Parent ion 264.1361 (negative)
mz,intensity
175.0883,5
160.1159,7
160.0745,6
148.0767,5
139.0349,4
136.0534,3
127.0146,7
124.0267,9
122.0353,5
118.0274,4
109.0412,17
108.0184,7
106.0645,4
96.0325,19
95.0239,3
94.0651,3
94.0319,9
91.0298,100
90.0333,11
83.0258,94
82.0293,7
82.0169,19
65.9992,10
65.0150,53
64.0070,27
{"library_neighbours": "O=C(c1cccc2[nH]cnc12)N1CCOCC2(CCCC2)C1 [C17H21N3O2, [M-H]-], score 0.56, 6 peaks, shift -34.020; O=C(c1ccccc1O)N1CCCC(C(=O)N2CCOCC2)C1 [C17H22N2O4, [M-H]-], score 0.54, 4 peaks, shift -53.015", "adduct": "[M-H]-", "formula": "C13H19N3O3", "fragments": "83.0258 C3H3N2O-; 65.0150 C3HN2-; 64.0070 C3N2-", "name": "5-{1-oxa-4-azaspiro[5.5]undecane-4-carbonyl}-2,3-dihydro-1H-pyrazol-3-one", "smiles": "O=C(c1cc(=O)[nH][nH]1)N1CCOC2(CCCCC2)C1", "instrument": "Bruker timsTOF Pro 2", "collision_energy": "60 eV", "ccs": "167.5"}
